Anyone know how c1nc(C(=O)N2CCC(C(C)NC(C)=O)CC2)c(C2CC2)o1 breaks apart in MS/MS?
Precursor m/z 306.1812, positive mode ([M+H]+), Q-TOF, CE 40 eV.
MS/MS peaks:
strong (>30%): 108.0451 [C6H6NO+] 136.0401 [C7H6NO2+]
medium (5-30%): 80.0503 [C5H6N+] 112.1130 [C7H14N+]
weak (<5%): 81.0340 [C5H5O+] 94.0294 [C5H4NO+] 95.0865 [C7H11+] 154.0507 165.0665 [C8H9N2O2+] 247.1446 [C14H19N2O2+]
